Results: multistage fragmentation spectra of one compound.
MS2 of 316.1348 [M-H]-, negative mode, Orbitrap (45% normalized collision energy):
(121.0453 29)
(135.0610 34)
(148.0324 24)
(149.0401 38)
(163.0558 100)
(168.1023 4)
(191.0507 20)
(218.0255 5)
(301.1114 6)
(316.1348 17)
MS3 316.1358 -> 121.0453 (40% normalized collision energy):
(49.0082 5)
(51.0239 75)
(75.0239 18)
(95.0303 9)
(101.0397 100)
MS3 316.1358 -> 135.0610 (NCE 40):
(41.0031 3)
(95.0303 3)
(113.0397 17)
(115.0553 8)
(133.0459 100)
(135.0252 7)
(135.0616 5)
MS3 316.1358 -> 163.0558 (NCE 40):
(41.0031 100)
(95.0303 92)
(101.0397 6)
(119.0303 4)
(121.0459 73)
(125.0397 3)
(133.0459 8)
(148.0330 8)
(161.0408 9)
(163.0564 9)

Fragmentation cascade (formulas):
C18H19FNO3- -(C10H13NO3)-> C8H6F-
C18H19FNO3- -(C9H11NO3)-> C9H8F-
Formula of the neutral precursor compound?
C18H20FNO3
What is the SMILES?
CC(=O)C1=C(O)C(=O)N(C2CCCCC2)C1c1ccc(F)cc1
